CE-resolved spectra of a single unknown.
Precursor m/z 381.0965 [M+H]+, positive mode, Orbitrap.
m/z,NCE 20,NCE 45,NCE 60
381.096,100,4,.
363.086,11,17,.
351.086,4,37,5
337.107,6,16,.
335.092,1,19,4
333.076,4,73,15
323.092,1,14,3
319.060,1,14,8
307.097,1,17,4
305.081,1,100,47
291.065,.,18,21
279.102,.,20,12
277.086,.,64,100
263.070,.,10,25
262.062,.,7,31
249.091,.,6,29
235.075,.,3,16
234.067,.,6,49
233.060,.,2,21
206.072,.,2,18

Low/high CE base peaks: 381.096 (C21H17O7+) / 277.086 (C18H13O3+).
{"fragments": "363.086 C21H15O6+, 351.086 C20H15O6+, 337.107 C20H17O5+, 335.092 C20H15O5+, 333.076 C20H13O5+, 323.092 C19H15O5+, 319.060 C19H11O5+, 307.097 C19H15O4+", "formula": "C21H16O7", "np_class": "Shikimates and Phenylpropanoids > Lignans > Arylnaphthalene and aryltetralin lignans", "name": "Diphyllin", "smiles": "COc1cc2c(O)c3c(c(-c4ccc5c(c4)OCO5)c2cc1OC)C(=O)OC3", "reported_from": "Cleistanthus collinus, Justicia procumbens, Taiwania cryptomerioides and others"}
